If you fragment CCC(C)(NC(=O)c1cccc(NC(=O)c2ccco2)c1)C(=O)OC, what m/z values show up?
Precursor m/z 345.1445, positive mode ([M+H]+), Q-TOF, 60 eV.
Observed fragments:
peaks <- data.frame(peak_mz = c(65.0392, 77.0392, 81.0341, 93.0339, 95.0134, 103.0550, 115.0551, 128.0502, 130.0660, 131.0498, 140.0504, 158.0608, 185.0480, 186.0558, 214.0510),
  intensity = c(2.8, 2.3, 2.4, 3.1, 100.0, 9.7, 7.0, 2.8, 26.5, 8.6, 5.4, 12.0, 2.5, 8.8, 2.2),
  assignment = c("C5H5+", "C6H5+", "C5H5O+", NA, "C5H3O2+", NA, NA, NA, NA, NA, "C10H6N+", "C10H8NO+", "C11H7NO2+", "C11H8NO2+", "C12H8NO3+"))
